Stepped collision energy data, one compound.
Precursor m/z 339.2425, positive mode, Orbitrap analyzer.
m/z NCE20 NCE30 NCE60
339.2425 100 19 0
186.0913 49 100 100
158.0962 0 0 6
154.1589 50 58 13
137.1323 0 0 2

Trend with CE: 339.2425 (C22H31N2O+) dominant early, 186.0913 (C12H12NO+) dominant late.
Question: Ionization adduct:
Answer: [M+H]+
Question: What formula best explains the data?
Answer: C22H30N2O
Question: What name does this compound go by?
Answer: 2,8-dimethyl-3-[(1,3,3-trimethyl-6-azabicyclo[3.2.1]oct-6-yl)methyl]-4-quinolinol
Question: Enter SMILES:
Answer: CC12CC(CC(C)(C)C1)N(Cc1c(C)[nH]c3c(C)cccc3c1=O)C2
